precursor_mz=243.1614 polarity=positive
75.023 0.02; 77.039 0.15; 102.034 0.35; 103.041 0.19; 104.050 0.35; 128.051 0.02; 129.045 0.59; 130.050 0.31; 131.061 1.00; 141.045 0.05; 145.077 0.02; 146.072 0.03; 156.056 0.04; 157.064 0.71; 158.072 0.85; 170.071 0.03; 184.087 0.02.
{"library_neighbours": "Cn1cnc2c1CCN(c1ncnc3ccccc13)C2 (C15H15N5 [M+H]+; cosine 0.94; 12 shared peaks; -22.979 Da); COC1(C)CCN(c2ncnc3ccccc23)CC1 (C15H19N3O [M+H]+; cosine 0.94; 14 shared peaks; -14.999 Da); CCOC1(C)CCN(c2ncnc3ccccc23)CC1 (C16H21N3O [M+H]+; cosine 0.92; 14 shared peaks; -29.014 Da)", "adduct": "[M+H]+", "candidate_formulas": "C11H19FN4O (-0.7 ppm), C13H23ClN2 (-3.5 ppm), C14H18N4 (+4.0 ppm), C13H22O4 (+9.6 ppm); 6 CHNOPSFCl formulas within 10 ppm", "formula": "C14H18N4", "precursor_ion": "C14H19N4+", "diagnostic_ions": "77.039 = phenyl", "groups": "secondary amine, benzene ring, piperidine, pyrimidine", "smiles": "CNC1CCN(c2ncnc3ccccc23)CC1", "instrument": "Bruker timsTOF Pro 2", "collision_energy": "60 eV", "ccs": "155.2"}
